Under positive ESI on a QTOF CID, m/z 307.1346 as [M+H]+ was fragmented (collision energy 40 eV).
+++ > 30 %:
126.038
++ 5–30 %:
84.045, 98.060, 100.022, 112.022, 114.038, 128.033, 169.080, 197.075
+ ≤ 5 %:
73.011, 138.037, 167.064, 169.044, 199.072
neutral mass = 306.1263
precursor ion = C13H19N6OS+
fragments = 197.075 C9H13N2OS+; 169.080 C8H13N2S+; 126.038 C6H8NS+; 98.060 C5H8NO+; 84.045 C4H6NO+
formula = C13H18N6OS
rdbe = 8
groups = tertiary amine, morpholine, thiazole
smiles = Cc1csc(C2CN(Cc3nnnn3C3CC3)CCO2)n1
